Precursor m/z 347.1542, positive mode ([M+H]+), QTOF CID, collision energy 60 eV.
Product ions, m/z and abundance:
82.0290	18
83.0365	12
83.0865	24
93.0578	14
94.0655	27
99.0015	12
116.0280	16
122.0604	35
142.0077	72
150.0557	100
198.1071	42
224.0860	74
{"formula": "C17H22N4O2S", "smiles": "O=C(Nc1nnc(CC2CCCCC2)s1)c1coc(CC2CC2)n1", "name": "N-[5-(cyclohexylmethyl)-1,3,4-thiadiazol-2-yl]-2-(cyclopropylmethyl)-1,3-oxazole-4-carboxamide"}
